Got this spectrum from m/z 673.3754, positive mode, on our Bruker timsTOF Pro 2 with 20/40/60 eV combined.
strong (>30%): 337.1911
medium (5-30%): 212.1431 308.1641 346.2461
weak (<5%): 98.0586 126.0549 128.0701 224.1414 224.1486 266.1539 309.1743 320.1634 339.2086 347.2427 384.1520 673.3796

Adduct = [2M+H]+
Formula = C21H24N2O2
Fragments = 337.1911 C21H25N2O2+, 308.1641 C20H22NO2+, 212.1431 C15H18N+
Groups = amide; lactam; benzene ring; piperidine
Smiles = O=C1CCC(C(=O)N2CCC(c3cccc4ccccc34)CC2)CN1
